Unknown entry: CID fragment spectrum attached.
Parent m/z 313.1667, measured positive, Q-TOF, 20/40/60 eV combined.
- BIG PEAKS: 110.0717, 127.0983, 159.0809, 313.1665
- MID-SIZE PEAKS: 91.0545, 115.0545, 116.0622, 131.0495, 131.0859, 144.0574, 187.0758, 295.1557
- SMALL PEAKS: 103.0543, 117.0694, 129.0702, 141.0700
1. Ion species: [M+H]+
2. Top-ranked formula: C17H20N4O2
3. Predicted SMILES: CCc1oc2ccccc2c1CC(=O)NCCc1ncn(C)n1
